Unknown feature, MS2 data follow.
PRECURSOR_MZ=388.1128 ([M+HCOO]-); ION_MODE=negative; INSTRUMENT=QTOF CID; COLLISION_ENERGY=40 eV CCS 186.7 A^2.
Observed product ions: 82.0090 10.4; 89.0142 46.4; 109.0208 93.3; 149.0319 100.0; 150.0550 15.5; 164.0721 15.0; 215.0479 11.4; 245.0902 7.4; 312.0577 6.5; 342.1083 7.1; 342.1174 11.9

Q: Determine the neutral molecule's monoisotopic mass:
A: 343.1144
Q: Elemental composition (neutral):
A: C15H16F3N3O3
Q: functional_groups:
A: amide; methoxy; benzene ring; pyrazole; trifluoromethyl
Q: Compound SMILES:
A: COc1ccc(CNC(=O)c2cnn(CC(F)(F)F)c2)cc1OC
